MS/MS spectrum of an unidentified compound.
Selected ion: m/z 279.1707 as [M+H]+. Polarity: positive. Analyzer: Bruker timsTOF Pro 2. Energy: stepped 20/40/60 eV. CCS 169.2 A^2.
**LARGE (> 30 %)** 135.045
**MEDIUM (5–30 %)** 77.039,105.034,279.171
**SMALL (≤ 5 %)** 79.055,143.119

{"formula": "C15H22N2O3", "smiles": "O(C)CCN1CCN(Cc2ccc3c(c2)OCO3)CC1"}
